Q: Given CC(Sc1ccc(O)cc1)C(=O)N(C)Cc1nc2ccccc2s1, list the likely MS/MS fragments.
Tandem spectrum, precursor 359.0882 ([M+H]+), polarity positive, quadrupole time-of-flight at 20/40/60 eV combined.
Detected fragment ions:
91.055, Intensität 11
119.050, Intensität 9
125.006, Intensität 36 C6H5OS+
136.022, Intensität 100 C7H6NS+
148.022, Intensität 32 C8H6NS+
153.037, Intensität 55 C8H9OS+
179.064, Intensität 97 C9H11N2S+
359.088, Intensität 26 C18H19N2O2S2+
Collision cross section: 175.5
